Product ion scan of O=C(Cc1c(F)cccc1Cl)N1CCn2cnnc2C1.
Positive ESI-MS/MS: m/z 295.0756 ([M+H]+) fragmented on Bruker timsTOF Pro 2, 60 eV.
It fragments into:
strong (>30%): 143.007
medium (5-30%): 107.030 108.037 116.991
weak (<5%): 70.041 82.041 83.030
CCS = 163.4
